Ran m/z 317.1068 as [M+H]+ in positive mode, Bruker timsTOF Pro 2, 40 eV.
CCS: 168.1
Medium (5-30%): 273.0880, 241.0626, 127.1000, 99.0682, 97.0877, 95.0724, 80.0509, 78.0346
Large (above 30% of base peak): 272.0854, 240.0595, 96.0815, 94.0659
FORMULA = C14H18ClFN2O3
GROUPS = amide, methoxy, tertiary amine, benzene ring, pyrrolidine, aryl fluoride, aryl chloride
SMILES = O=C(N)C1CC(OC)CN1CCOc1ccc(F)cc1Cl
